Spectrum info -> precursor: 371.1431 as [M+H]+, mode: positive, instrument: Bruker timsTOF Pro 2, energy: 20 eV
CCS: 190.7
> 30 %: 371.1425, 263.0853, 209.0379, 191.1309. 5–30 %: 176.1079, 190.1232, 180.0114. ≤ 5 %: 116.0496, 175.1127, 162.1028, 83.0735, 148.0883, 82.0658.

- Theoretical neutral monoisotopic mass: 370.1351
- So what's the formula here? C20H22N2O3S
- Substructures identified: methoxy, nitrile, sulfonamide, benzene ring, piperidine
- Canonical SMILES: COc1cccc(C2CCN(S(=O)(=O)c3ccc(C#N)cc3C)CC2)c1
